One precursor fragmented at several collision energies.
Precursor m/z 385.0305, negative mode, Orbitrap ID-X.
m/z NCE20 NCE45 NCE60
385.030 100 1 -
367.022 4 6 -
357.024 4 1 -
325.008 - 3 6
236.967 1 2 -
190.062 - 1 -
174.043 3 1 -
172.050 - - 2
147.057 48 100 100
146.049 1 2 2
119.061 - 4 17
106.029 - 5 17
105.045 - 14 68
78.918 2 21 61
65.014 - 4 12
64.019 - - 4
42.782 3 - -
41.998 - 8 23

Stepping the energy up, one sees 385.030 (C17H14BrN4O2-) lose its lead to 147.057 (C8H7N2O-).
ADDUCT: [M-H]-
FRAGMENTS: 147.057 C8H7N2O-; 119.061 C7H7N2-; 105.045 C6H5N2-; 78.918 Br-; 65.014 C3HN2-; 41.998 CNO-
FORMULA: C17H15BrN4O2
SMILES: c1cc(C(C)=NNC(=O)c2cc(-c3ccc(C)o3)[nH]n2)ccc1Br
